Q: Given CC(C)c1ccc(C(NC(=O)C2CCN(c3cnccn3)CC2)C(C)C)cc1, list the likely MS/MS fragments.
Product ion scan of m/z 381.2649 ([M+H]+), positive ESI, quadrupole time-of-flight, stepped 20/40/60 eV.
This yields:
| m/z | rel. int. |
|---|---|
| 91.055 | 153 |
| 105.071 | 105 |
| 133.102 | 369 |
| 147.118 | 37 |
| 162.103 | 47 |
| 175.149 | 256 |
| 190.099 | 42 |
| 381.267 | 999 |
CCS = 190.1
